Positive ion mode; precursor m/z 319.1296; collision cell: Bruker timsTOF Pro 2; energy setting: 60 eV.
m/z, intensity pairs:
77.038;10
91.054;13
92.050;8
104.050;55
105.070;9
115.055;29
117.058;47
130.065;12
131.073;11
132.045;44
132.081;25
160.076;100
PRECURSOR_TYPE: [M+H]+. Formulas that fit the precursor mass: C9H18N8O3S (+0.2 ppm), C16H18N2O5 (+2.4 ppm), C15H19N4O2P (-7.0 ppm), C10H23ClN2O7 (+9.3 ppm); 55 CHNOPSFCl formulas within 10 ppm. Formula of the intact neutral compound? C16H18N2O5. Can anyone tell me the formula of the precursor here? C16H19N2O5+. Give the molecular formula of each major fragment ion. 160.076 C10H10NO+, 132.081 C9H10N+, 132.045 C8H6NO+, 131.073 C9H9N+, 130.065 C9H8N+, 117.058 C8H7N+, 115.055 C9H7+, 104.050 C7H6N+. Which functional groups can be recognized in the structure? carboxylic acid; amide; lactam; benzene ring. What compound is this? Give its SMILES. O=C(NC1CCOC1C(=O)O)c1cccc(N2CCCC2=O)c1. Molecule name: rac-(2R,3S)-3-[3-(2-oxopyrrolidin-1-yl)benzamido]oxolane-2-carboxylic acid.
